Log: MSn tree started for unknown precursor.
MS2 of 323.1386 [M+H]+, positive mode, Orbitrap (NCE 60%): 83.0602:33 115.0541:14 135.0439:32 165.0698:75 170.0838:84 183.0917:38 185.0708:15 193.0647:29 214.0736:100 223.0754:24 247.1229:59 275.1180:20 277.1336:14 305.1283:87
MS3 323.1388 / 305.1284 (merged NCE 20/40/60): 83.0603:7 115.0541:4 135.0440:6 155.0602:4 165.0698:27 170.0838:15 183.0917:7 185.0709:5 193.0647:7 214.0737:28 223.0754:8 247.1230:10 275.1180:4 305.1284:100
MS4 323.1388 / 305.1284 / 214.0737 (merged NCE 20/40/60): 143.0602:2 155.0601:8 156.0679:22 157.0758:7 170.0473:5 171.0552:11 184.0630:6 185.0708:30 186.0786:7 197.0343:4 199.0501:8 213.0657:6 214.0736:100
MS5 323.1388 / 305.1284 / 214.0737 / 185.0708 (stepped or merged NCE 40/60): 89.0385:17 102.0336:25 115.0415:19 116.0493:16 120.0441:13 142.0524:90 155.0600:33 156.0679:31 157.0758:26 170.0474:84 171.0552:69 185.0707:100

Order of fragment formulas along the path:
C19H19N2O3+, minus H2O gives C19H17N2O2+, minus C7H7 gives C12H10N2O2+, minus CHO gives C11H9N2O+
Formula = C19H18N2O3
Smiles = Cn1ccnc1CC(O)(c1ccccc1)c1ccc2c(c1)OCO2
